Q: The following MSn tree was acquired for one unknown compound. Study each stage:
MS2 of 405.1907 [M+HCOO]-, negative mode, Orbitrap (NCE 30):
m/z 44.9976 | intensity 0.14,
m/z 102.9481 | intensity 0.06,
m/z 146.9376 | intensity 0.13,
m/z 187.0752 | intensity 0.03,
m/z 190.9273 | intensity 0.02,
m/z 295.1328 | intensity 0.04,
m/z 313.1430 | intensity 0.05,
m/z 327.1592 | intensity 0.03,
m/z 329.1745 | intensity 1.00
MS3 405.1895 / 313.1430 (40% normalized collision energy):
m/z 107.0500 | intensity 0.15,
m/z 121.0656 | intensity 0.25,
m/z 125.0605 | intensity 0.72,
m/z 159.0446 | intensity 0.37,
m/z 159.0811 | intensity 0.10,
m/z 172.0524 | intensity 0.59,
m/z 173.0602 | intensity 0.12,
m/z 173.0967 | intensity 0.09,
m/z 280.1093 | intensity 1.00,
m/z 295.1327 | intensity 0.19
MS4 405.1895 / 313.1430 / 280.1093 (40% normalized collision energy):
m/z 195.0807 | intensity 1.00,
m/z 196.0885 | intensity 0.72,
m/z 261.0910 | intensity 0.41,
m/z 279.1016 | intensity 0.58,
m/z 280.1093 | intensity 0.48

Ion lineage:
C22H29O7-, minus C3H8O3 gives C19H21O4-, minus CH5O gives C18H16O3-
1. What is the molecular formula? C21H28O5
2. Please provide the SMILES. CC12C=CC(=O)C=C1CCC1C2C(O)CC2(C)C1CCC2(O)C(=O)CO
3. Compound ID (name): prednisolone
